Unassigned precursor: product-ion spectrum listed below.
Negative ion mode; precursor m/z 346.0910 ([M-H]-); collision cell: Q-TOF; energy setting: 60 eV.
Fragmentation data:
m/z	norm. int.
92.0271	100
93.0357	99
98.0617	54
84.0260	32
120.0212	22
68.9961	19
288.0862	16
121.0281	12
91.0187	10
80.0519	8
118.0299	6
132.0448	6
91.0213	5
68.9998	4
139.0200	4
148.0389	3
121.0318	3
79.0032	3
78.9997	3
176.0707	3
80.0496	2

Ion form [M-H]-; neutral M computed as 346.0910 + 1.0073 = 347.0983.
Against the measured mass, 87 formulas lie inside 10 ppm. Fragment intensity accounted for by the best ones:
C15H16F3NO5 +0.6 ppm, 100%
C13H18F5NO2S +1.3 ppm, 98%
C16H17F4NOS +4.5 ppm, 99%
Result: C15H16F3NO5 (+0.6 ppm, RDBE 7). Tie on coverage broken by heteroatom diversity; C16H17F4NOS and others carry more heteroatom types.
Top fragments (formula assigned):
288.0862 C13H13F3NO3-, loss of C2H2O2
120.0212 C7H4O2-, loss of C8H11F3NO3
98.0617 C5H8NO-, loss of C10H7F3O4
92.0271 C6H4O-, loss of C9H11F3NO4
68.9961 CF3-, loss of C14H15NO5
Structural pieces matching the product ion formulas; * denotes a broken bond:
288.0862 *Oc1ccc(C(=O)N2CC(C)OC(C(F)(F)F)C2)cc1
120.0212 *Oc1ccc(C(*)=O)cc1
98.0617 *C1CN(*)CC(C)O1
92.0271 *Oc1ccc(*)cc1
The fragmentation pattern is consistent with CC1CN(C(=O)c2ccc(OCC(=O)O)cc2)CC(C(F)(F)F)O1, formula C15H16F3NO5.
